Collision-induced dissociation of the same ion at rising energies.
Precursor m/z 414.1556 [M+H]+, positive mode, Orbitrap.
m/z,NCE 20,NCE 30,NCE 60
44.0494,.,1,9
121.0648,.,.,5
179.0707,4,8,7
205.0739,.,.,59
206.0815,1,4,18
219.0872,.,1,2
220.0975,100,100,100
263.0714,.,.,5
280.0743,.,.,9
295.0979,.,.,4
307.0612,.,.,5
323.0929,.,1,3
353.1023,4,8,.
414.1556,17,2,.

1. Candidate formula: C22H23NO7
2. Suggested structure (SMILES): COc1ccc2c(c1OC)C(=O)OC2C1c2c(cc3c(c2OC)OCO3)CCN1C
3. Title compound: noscapine
4. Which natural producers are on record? Papaver somniferum, Papaver rhoeas, Papaver guerlekense, Papaver commutatum and 9 more
